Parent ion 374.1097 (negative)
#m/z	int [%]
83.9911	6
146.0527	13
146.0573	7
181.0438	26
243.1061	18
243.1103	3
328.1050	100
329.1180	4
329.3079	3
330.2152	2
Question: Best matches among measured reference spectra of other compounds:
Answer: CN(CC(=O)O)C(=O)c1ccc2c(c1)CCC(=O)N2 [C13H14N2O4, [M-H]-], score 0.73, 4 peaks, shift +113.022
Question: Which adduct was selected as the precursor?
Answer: [M+HCOO]-
Question: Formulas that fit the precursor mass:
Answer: C12H19ClF3N3O2 (-0.9 ppm), C13H17F2N5OS (-2.1 ppm), C13H22F3NOS2 (+6.1 ppm); 54 CHNOPSFCl formulas within 10 ppm
Question: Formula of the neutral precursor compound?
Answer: C13H17F2N5OS
Question: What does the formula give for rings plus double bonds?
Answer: 7
Question: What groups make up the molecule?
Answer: urea, pyrazole, thiazole
Question: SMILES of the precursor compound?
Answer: CCC(C)(NC(=O)Nc1cnn(CC(F)F)c1)c1nccs1
Question: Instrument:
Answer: Bruker timsTOF Pro 2
Question: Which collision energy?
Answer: 20 eV
Question: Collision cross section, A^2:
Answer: 186.7
